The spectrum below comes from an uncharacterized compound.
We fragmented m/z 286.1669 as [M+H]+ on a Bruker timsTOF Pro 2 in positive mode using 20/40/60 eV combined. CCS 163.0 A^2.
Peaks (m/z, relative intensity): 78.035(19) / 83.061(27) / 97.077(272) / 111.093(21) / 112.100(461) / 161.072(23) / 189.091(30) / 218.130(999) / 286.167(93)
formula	C15H19N5O
smiles	O=C(c1ccccn1)N1CCN(CC)C(c2ncc[nH]2)C1
